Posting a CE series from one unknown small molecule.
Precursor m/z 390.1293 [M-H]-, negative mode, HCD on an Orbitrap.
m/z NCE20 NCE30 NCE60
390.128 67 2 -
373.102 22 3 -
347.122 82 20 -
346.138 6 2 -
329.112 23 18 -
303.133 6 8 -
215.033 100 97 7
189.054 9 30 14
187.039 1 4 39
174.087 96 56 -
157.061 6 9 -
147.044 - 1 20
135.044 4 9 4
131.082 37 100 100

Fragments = 373.102 C18H17N2O7-, 347.122 C17H19N2O6-, 329.112 C17H17N2O5-, 174.087 C6H12N3O3-, 147.044 C7H5N3O-, 131.082 C5H11N2O2-
Formula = C18H21N3O7
Smiles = Cc1c(CC(=O)NC(CCCNC(N)=O)C(=O)O)c(=O)oc2cc(O)ccc12
Name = EiM07-20341
